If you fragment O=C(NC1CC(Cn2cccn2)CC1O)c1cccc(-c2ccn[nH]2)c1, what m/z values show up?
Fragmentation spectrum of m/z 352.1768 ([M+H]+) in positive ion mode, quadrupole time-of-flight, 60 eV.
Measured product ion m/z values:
143.061,100 (C9H7N2+);116.050,74 (C8H6N+);89.039,18 (C7H5+);171.056,17 (C10H7N2O+);142.053,15 (C9H6N2+);77.040,13 (C6H5+);79.055,10 (C6H7+);69.046,5 (C3H5N2+);145.077,4 (C9H9N2+)
Ion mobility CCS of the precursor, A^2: 188.7
